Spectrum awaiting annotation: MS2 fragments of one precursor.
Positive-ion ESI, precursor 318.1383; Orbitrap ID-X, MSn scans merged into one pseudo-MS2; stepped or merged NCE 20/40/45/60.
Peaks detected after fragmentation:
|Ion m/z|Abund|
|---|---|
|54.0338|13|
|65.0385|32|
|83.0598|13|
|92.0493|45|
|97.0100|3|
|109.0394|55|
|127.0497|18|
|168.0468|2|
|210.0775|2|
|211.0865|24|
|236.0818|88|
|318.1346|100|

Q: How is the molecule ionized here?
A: [M+H]+
Q: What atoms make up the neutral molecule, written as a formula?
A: C15H19N5OS
Q: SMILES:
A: c1nnc(N2CCC(COc3ccc(C4CC4)nn3)CC2)s1
